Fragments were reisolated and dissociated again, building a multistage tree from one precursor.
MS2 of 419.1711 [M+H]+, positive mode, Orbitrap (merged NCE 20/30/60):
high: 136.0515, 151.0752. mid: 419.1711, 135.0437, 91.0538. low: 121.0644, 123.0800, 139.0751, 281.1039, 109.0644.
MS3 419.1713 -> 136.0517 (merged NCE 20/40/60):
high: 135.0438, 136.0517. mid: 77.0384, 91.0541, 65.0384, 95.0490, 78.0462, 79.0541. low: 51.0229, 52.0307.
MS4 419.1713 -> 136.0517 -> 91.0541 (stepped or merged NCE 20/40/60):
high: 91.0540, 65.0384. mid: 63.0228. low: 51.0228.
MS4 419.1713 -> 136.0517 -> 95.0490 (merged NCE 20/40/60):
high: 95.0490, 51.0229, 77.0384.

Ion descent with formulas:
C23H23N4O4+ -(C15H15N4O2)-> C8H8O2+ -(CHO2)-> C7H7+
C23H23N4O4+ -(C15H15N4O2)-> C8H8O2+ -(C2HO)-> C6H7O+
- So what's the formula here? C23H22N4O4
- Deduced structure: COc1ccc(-c2nnc(-c3cccnc3NCc3cccc(OC)c3OC)o2)cc1
- Identify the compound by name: N-[(2,3-DIMETHOXYPHENYL)METHYL]-3-[5-(4-METHOXYPHENYL)-1,3,4-OXADIAZOL-2-YL]PYRIDIN-2-AMINE
